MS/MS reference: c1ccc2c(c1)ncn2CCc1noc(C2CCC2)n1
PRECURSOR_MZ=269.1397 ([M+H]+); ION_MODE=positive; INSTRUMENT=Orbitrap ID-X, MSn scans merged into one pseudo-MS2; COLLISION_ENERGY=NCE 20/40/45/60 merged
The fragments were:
<peaks>
269.140|100 <C15H17N4O+>
241.108|64 <C13H13N4O+>
119.060|23 <C7H7N2+>
55.018|18
187.098|16 <C10H11N4+>
134.071|10
172.087|7
170.071|6
</peaks>
